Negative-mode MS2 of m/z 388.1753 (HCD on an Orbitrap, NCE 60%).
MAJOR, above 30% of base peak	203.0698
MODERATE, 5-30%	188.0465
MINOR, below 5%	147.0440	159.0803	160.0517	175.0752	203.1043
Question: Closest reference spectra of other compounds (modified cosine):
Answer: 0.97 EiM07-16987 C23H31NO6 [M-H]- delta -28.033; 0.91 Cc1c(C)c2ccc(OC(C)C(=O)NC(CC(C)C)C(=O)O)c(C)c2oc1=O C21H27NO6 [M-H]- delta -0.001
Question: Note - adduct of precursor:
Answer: [M-H]-
Question: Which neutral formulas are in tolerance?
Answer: C12H26F3N7O2S (+1.3 ppm), C15H32ClNO8 (+2.4 ppm), C19H29F2NO3S (-2.7 ppm), C21H27NO6 (-3.2 ppm), C12H29F2N7OS2 (-4.4 ppm); 36 CHNOPSFCl formulas within 5 ppm
Question: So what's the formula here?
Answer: C21H27NO6
Question: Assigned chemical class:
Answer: Organic acids and derivatives / Carboxylic acids and derivatives
Question: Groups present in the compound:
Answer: carboxylic acid, amide, benzene ring
Question: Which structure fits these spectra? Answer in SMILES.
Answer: CCc1cc(=O)oc2c(C)c(OC(C)C(=O)NC(CC(C)C)C(=O)O)ccc12
Question: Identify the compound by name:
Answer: EiM07-16861
